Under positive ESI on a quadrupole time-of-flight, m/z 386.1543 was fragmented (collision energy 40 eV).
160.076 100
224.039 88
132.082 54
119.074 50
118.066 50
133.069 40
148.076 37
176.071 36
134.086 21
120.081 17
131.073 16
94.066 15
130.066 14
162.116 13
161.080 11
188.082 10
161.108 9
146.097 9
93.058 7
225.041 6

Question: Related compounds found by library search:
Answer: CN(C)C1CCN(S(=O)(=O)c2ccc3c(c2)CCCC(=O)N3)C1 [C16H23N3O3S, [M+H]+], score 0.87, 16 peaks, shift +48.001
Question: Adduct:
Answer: [M+H]+
Question: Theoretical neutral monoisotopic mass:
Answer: 385.1460
Question: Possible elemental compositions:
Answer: C17H24FN3O4S (-0.3 ppm), C20H23N3O3S (+2.6 ppm), C14H24N7O2PS (+5.3 ppm), C16H25ClN5O2P (+9.3 ppm); 101 CHNOPSFCl formulas within 10 ppm
Question: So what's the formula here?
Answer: C20H23N3O3S
Question: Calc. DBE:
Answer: 11
Question: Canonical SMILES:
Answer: O=C1CCCc2cc(S(=O)(=O)N3CCC(Nc4ccccc4)C3)ccc2N1
